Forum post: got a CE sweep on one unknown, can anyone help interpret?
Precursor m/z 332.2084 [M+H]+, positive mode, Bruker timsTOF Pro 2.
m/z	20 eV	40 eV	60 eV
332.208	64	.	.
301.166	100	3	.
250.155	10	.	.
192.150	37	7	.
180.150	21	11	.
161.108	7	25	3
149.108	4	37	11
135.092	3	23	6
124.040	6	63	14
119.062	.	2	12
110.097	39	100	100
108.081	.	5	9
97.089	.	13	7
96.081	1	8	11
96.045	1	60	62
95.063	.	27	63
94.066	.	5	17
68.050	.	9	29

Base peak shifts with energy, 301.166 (C16H21N4O2+) first, then 110.097 (C7H12N+) at the top of the ramp.
1. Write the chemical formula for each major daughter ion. 301.166 C16H21N4O2+, 250.155 C13H20N3O2+, 192.150 C11H18N3+, 180.150 C10H18N3+, 161.108 C10H13N2+, 149.108 C9H13N2+, 135.092 C8H11N2+, 124.040 C6H6NO2+
2. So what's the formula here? C17H25N5O2
3. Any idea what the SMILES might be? Cc1nc(C)c(C(=O)NCC2CCCN(C)C2c2ccnn2C)o1
